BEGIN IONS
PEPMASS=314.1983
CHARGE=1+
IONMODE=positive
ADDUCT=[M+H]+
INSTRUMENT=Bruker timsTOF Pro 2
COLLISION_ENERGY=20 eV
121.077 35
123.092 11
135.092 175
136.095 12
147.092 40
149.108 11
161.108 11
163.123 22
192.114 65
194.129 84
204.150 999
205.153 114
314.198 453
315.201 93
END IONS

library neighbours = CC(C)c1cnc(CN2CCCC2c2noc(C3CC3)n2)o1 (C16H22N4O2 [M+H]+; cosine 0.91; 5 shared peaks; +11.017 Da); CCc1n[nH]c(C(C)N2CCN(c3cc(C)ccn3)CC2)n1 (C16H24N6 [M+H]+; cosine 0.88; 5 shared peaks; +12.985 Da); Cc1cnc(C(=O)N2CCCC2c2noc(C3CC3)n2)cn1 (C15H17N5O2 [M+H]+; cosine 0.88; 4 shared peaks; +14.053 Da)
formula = C17H23N5O
fragments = 204.150 C12H18N3+; 194.129 C10H16N3O+; 192.114 C10H14N3O+; 147.092 C9H11N2+; 135.092 C8H11N2+
smiles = Cc1cc(O)nc(C(C)N2CCCN(c3ccccn3)CC2)n1
